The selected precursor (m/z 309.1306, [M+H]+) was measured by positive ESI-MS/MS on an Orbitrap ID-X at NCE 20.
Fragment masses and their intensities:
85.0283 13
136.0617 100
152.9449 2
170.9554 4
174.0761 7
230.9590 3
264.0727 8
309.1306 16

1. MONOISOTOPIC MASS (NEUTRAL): 308.1233
2. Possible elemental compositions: C12H16N6O4 (+0.1 ppm), C14H19F3O4 (-0.7 ppm), C10H18F2N6OS (+0.8 ppm), C14H23Cl2FN2 (+3.5 ppm); 20 CHNOPSFCl formulas within 5 ppm
3. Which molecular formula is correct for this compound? C12H16N6O4
4. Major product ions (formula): 264.0727 C10H10N5O4+; 174.0761 C7H12NO4+; 136.0617 C5H6N5+; 85.0283 C4H5O2+
5. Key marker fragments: 136.0617 = protonated adenine
6. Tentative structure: CCNC(=O)C1OC(n2cnc3c(N)ncnc32)C(O)C1O
7. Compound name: N-ETHYL-5'-CARBOXAMIDO ADENOSINE
